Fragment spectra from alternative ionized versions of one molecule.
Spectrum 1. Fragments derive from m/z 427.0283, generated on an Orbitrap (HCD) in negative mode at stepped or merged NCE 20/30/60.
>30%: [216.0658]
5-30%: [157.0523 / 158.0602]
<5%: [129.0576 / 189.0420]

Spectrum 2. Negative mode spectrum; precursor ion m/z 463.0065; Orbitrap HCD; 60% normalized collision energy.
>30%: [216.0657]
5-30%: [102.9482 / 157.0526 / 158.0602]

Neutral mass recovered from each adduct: 428.0356 from 427.0283 as [M-H]-; 428.0371 from 463.0065 as [M+Cl]-.
Suggest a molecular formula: C20H17BrN2O4
Can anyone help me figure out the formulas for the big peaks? from the [M+Cl]- precursor, 216.0657 C12H10NO3-
Structural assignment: COC(=O)c1cc(OCC(=O)Nc2ccc(Br)cc2)c2cc(C)ccc2n1
